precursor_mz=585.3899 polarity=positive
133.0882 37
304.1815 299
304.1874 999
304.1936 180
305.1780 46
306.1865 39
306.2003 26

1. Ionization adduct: [2M+Na]+
2. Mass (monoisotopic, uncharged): 281.1991
3. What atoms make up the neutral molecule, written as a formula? C16H27NO3
4. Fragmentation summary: 304.1874 C16H27NNaO3+, 133.0882 C9H11N+
5. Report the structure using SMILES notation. O=C(CC1CCC1)N1CCC(OCC2CCOC2)CC1
6. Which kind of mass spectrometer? Bruker timsTOF Pro 2
7. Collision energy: 40 eV
